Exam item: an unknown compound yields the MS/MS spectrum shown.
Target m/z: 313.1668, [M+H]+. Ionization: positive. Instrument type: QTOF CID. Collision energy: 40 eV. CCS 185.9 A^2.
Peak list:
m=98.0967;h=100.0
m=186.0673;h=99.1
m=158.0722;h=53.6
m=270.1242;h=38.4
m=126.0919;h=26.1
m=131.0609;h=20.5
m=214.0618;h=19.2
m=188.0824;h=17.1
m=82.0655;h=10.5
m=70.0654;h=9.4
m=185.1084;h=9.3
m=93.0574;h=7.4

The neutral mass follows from [M+H]+ as 313.1668 - 1.0073 = 312.1595 Da.
31 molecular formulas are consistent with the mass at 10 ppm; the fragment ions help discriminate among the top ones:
C15H25N2O3P -2.4 ppm, 98%
C8H22FN8O2P +2.5 ppm, 95%
C17H20N4O2 +2.9 ppm, 100%
C9H24N6O4S +5.0 ppm, 80%
Equal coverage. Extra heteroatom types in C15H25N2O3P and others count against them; C17H20N4O2 stands (+2.9 ppm, RDBE 10).
Interpreting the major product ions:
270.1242 C15H16N3O2+, loss of C2H5N
186.0673 C10H8N3O+, loss of C7H13NO
158.0722 C9H8N3+, loss of C8H13NO2
126.0919 C7H12NO+, loss of C10H9N3O
98.0967 C6H12N+, loss of C11H9N3O2
The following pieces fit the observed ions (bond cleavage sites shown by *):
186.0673 *Nc1ccc(Oc2cnccn2)cc1
126.0919 *C(=O)C1CCCNC1C
98.0967 *C1CCCNC1C
Structure: N(C(=O)C1CCCNC1C)c1ccc(Oc2cnccn2)cc1 (C17H20N4O2).
